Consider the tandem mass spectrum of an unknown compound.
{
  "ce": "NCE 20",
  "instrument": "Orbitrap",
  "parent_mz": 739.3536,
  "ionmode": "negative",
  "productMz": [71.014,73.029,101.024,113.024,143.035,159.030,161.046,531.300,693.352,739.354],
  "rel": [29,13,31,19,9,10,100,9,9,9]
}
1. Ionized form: [M+HCOO]-
2. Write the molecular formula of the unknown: C36H54O13
3. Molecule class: Lipids and lipid-like molecules > Steroids and steroid derivatives > Steroid lactones
4. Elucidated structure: CC1OC(OC2CCC3(C=O)C(CCC4C3CCC3(C)C(C5=CC(=O)OC5)CCC43O)C2)CC(OC)C1OC1OC(CO)C(O)C(O)C1O
5. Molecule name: Boivinide c
